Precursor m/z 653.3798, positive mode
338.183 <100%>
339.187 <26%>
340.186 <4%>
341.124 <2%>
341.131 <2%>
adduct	[2M+Na]+
neutral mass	315.1947
formula	C18H25N3O2
instrument	Bruker timsTOF Pro 2
collision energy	stepped 20/40/60 eV
ccs	249.1
